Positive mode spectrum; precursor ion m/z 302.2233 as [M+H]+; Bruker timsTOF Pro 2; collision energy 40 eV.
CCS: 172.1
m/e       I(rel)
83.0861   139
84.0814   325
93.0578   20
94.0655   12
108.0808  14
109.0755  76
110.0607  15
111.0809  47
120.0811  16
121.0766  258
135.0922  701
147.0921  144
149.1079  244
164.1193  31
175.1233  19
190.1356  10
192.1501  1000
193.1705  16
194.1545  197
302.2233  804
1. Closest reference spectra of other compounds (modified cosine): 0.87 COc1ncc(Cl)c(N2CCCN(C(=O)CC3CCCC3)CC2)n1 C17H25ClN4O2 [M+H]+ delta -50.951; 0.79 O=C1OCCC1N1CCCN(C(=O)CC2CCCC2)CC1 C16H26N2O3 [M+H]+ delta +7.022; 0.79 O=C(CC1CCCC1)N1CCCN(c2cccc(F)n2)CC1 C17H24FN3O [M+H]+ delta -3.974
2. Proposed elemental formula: C18H27N3O
3. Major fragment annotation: 192.1501 C11H18N3+; 135.0922 C8H11N2+; 84.0814 C5H10N+
4. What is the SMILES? Cc1cc(N2CCCN(C(=O)CC3CCCC3)CC2)ccn1
